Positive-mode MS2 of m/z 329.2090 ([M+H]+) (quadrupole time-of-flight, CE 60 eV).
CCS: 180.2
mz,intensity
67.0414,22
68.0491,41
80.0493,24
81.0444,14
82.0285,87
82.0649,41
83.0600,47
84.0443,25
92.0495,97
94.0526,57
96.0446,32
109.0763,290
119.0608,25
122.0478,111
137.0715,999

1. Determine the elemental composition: C17H24N6O
2. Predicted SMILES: CCc1nn(C)cc1C(=O)N1CCCC(c2nncn2C2CC2)C1
